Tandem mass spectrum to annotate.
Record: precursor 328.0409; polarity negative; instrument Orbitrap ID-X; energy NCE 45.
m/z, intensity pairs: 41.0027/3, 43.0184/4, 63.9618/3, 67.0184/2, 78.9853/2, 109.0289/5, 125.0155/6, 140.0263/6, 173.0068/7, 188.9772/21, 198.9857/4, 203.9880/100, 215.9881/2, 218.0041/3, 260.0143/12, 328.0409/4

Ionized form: [M-H]-. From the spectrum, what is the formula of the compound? C14H16ClNO4S. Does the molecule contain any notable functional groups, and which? alcohol, sulfonamide, benzene ring, furan, aryl chloride. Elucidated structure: Cc1c(Cl)cccc1S(=O)(=O)NCCC(O)c1ccco1.
